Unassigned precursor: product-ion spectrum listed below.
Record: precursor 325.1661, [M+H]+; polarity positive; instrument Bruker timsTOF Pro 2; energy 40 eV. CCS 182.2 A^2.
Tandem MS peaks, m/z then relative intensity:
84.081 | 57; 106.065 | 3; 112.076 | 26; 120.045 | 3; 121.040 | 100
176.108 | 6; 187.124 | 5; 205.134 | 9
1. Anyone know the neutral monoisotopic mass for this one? 324.1586
2. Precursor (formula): C18H21N4O2+
3. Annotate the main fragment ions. 205.134 C12H17N2O+, 176.108 C11H14NO+, 121.040 C6H5N2O+, 112.076 C6H10NO+, 84.081 C5H10N+
4. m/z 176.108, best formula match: C11H14NO+
5. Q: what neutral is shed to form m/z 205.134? C6H4N2O
6. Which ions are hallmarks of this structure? 84.081 = tetrahydropyridinium (piperidine type)
7. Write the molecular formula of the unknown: C18H20N4O2
8. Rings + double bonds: 11
9. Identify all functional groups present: amide; urea; benzene ring; pyridine; piperidine
10. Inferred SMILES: O=C(Nc1ccccc1)C1CCCN(C(=O)Nc2ccncc2)C1
11. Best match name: N3-phenyl-N1-(pyridin-4-yl)piperidine-1,3-dicarboxamide
